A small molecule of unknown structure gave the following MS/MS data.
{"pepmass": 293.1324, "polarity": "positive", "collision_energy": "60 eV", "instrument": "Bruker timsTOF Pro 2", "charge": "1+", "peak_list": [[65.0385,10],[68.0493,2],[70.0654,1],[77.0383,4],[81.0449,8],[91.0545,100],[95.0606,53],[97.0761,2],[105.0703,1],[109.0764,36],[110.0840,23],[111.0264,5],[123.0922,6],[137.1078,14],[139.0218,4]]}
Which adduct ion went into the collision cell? [M+H]+. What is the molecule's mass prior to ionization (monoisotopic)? 292.1245. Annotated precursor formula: C15H21N2O2S+. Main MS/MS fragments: 109.0764 C6H9N2+, 95.0606 C5H7N2+, 91.0545 C7H7+. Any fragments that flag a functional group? 77.0383 = phenyl. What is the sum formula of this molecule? C15H20N2O2S. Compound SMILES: Cc1cccc(S(=O)(=O)CCCn2cnc(C)c2C)c1.
